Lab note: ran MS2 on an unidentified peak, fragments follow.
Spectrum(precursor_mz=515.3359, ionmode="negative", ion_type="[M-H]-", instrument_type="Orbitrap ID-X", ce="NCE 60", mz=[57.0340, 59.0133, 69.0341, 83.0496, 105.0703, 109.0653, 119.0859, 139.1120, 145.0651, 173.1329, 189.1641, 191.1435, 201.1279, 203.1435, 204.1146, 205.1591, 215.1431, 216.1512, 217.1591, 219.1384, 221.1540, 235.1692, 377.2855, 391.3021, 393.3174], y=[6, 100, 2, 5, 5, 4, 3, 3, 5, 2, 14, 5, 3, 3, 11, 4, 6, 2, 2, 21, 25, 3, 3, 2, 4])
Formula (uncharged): C31H48O6
Identity: fusidic acid
Output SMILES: CC(=O)OC1CC2(C)C(CC(O)C3C4(C)CCC(O)C(C)C4CCC32C)C1=C(CCC=C(C)C)C(=O)O
Where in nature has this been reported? Escherichia coli
